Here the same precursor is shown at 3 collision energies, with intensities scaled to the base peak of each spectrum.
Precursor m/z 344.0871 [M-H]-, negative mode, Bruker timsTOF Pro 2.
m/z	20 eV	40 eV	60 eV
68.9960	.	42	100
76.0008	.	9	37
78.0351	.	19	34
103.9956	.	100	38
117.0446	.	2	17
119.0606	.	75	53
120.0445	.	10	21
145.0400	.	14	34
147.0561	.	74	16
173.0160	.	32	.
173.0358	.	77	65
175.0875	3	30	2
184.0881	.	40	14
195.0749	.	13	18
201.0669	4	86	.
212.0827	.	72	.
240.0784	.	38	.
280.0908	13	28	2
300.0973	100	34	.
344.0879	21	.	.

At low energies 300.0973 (C13H13F3N3O2-) dominates the spectrum; 68.9960 (CF3-) does so at high energies.
{"formula": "C14H14F3N3O4", "smiles": "C(NC(=O)C1CCCN1C(=O)c1ccc(C(=O)O)cn1)C(F)(F)F"}
